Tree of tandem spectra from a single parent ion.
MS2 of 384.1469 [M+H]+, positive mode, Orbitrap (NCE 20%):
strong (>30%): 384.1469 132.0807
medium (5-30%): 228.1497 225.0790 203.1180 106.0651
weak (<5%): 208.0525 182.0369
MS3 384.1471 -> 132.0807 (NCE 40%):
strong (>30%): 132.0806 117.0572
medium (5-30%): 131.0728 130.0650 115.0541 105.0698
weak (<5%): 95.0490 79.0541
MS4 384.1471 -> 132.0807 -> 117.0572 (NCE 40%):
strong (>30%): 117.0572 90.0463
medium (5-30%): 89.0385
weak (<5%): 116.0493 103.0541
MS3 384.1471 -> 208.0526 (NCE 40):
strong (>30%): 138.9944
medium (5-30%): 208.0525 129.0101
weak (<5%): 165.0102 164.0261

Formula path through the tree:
C21H23ClN3O2+ -(C12H13ClN2O2)-> C9H10N+ -(CH3)-> C8H7N+
C21H23ClN3O2+ -(C10H12N2O)-> C11H11ClNO+
Formula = C21H22ClN3O2
Smiles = O=C1Nc2ccccc2CCC1N1CCN(C(=O)c2cccc(Cl)c2)CC1
